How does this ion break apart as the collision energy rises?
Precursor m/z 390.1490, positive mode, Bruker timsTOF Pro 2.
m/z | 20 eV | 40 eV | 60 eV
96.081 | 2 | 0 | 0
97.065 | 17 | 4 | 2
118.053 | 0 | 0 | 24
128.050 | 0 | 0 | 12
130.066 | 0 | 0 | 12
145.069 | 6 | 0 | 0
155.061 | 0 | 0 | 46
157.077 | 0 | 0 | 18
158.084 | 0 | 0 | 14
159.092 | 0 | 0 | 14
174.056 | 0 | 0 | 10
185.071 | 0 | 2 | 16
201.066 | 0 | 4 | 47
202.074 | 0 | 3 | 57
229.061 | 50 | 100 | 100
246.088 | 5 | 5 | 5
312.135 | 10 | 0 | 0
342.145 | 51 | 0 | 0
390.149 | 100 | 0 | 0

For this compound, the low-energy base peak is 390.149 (C19H24N3O4S+) and the high-energy base peak is 229.061 (C12H9N2O3+).
1. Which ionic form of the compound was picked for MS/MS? [M+H]+
2. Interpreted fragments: 342.145 C18H20N3O4+, 312.135 C17H18N3O3+, 229.061 C12H9N2O3+, 202.074 C11H10N2O2+, 201.066 C11H9N2O2+, 185.071 C11H9N2O+, 159.092 C10H11N2+, 158.084 C10H10N2+
3. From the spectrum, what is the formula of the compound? C19H23N3O4S
4. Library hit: 5-methyl-1-[4-({[4-(methylsulfanyl)oxan-4-yl]methyl}carbamoyl)phenyl]-1H-pyrazole-4-carboxylic acid
5. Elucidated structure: CSC1(CNC(=O)c2ccc(-n3ncc(C(=O)O)c3C)cc2)CCOCC1
